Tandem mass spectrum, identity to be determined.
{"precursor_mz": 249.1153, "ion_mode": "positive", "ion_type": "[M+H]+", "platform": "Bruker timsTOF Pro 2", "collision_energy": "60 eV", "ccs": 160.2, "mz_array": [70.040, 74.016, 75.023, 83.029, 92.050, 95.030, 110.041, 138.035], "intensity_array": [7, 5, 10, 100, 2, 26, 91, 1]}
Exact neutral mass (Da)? 248.1073
Formula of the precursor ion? C12H14FN4O+
Assign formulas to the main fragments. 110.041 C6H5FN+; 95.030 C6H4F+; 75.023 C6H3+; 70.040 C2H4N3+
Propose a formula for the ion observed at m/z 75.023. C6H3+
Single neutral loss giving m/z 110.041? C6H9N3O
Chemical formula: C12H13FN4O
DBE: 8
Substructures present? amide, benzene ring, aryl fluoride
Putative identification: N-(4-fluorophenyl)-3-(1H-1,2,4-triazol-1-yl)butanamide
Resolved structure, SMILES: CC(CC(=O)Nc1ccc(F)cc1)n1cncn1
